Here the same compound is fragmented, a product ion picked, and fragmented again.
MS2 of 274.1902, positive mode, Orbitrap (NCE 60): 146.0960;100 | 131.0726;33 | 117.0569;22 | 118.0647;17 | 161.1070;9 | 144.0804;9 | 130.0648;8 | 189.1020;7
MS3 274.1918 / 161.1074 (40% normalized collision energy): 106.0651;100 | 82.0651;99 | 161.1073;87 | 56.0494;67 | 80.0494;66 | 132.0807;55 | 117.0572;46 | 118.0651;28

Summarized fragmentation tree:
C16H24N3O+, minus C6H11NO gives C10H13N2+
1. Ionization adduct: [M+H]+
2. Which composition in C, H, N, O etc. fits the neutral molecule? C16H23N3O
3. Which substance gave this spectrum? N-cyclopentyl-4-(pyridin-2-yl)piperidine-1-carboxamide
4. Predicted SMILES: C1CN(C(=O)NC2CCCC2)CCC1c1ccccn1
